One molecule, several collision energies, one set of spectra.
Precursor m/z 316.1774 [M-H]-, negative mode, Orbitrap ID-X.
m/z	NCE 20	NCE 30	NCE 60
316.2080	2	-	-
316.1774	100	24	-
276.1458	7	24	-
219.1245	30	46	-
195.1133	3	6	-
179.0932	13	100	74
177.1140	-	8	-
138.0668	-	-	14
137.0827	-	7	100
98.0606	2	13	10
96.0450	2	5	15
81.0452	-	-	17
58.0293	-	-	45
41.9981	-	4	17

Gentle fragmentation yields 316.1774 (C16H22N5O2-) as the main ion, while stronger fragmentation makes 137.0827 (C6H9N4-) the main ion.
1. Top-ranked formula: C16H23N5O2
2. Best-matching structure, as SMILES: O=C(CC1CCCC(=O)N1)NCc1nnc(C2CC2)n1C1CC1
